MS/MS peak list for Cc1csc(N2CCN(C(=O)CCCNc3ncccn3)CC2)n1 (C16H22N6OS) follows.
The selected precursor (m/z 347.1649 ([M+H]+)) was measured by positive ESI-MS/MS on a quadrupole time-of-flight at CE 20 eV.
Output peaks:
30-100%: 347.1657 [C16H23N6OS+] 252.1172 [C12H18N3OS+] 164.0829 [C8H10N3O+] 184.0911 [C8H14N3S+]. 0-5%: 167.0645 [C8H11N2S+] 168.0604 [C7H10N3S+].
Ion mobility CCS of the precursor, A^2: 186.8
